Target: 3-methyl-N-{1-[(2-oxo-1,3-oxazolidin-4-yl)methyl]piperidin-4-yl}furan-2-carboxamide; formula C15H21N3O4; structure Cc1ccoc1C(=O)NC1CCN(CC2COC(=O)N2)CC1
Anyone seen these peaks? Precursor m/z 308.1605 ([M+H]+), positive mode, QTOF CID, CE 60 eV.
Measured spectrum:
strong (>30%): 109.029 [C6H5O2+]
medium (5-30%): 70.065 [C4H8N+] 84.081 [C5H10N+] 96.081 [C6H10N+] 98.097 [C6H12N+]
weak (<5%): 80.049 [C5H6N+] 81.033 [C5H5O+] 82.065 [C5H8N+] 99.056 [C4H7N2O+]
Ion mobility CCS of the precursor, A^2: 170.6
